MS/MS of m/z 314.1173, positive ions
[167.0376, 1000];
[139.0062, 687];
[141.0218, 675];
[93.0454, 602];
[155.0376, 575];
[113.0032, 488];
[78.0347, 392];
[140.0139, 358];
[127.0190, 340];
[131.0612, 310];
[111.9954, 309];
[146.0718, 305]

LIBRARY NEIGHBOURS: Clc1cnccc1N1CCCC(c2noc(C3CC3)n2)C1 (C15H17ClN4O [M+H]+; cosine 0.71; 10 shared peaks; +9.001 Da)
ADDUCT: [M+H]+
FORMULA: C16H16ClN5
FRAGMENTS: 167.0376 C8H8ClN2+; 141.0218 C6H6ClN2+; 139.0062 C6H4ClN2+
SMILES: Clc1cnccc1N1CCCC(c2nnc3ccccn23)C1
INSTRUMENT: Bruker timsTOF Pro 2
COLLISION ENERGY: 60 eV
CCS: 168.9
